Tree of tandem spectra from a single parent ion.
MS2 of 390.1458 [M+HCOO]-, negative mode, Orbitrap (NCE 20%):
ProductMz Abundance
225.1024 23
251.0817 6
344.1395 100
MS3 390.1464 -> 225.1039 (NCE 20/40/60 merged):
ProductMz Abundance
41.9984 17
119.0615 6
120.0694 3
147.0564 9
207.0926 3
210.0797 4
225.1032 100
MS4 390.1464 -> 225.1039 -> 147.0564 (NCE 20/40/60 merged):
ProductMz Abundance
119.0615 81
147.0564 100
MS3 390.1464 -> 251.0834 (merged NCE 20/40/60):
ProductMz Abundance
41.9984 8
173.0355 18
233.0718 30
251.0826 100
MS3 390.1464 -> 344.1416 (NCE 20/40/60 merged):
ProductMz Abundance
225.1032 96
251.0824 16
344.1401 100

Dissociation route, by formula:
C22H20N3O4- -(C8H7NO3)-> C14H13N2O- -(C6H6)-> C8H7N2O-
C22H20N3O4- -(C7H9NO2)-> C15H11N2O2-
C22H20N3O4- -(CH2O2)-> C21H18N3O2-
From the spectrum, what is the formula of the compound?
C21H19N3O2
Proposed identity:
N-{4-[(anilinocarbonyl)amino]-2-methylphenyl}benzamide
Structure, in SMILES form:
Cc1cc(NC(=O)Nc2ccccc2)ccc1NC(=O)c1ccccc1
